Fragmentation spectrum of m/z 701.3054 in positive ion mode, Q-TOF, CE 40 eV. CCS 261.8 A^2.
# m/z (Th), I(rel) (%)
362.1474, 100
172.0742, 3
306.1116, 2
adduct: [2M+Na]+
formula: C19H21N3O3
smiles: O=C(CCNC(=O)NC1c2ccccc2CC1O)Nc1ccccc1
name: 3-({[(1R,2S)-2-hydroxy-2,3-dihydro-1H-inden-1-yl]carbamoyl}amino)-N-phenylpropanamide
